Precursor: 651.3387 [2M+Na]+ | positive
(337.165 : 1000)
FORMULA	C17H22N4O2
INSTRUMENT	Bruker timsTOF Pro 2
COLLISION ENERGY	20/40/60 eV combined
CCS	261.0
